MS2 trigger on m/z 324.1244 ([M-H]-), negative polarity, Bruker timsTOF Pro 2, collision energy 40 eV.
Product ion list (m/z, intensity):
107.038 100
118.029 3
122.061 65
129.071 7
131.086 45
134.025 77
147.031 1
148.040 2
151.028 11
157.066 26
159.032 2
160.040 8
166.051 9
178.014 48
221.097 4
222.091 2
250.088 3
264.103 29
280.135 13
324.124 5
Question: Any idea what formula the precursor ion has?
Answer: C19H18NO4-
Question: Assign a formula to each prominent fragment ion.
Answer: 178.014 C8H4NO4-; 134.025 C7H4NO2-; 131.086 C10H11-; 122.061 C7H8NO-; 107.038 C6H5NO-
Question: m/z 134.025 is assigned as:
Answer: C7H4NO2-
Question: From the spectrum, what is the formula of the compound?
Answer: C19H19NO4
Question: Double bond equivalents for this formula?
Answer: 11
Question: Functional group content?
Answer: carboxylic acid, amide, methoxy, benzene ring
Question: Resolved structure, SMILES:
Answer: COc1cc(NC(=O)C2CC2c2cccc(C)c2)ccc1C(=O)O
